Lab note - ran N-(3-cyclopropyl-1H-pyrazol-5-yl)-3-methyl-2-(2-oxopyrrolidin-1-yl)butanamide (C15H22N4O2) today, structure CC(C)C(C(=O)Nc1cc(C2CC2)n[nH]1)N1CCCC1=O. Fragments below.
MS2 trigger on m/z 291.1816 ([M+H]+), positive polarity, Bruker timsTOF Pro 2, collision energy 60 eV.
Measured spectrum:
**Big peaks** 86.061 [C4H8NO+], 98.061 [C5H8NO+], 140.107 [C8H14NO+]
**Mid-size peaks** 69.034 [C4H5O+], 70.066 [C4H8N+], 72.082 [C4H10N+], 84.082 [C5H10N+], 112.113 [C7H14N+]
**Small peaks** 80.050 [C5H6N+], 96.081 [C6H10N+], 174.103 [C10H12N3+]
CCS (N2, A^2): 174.1
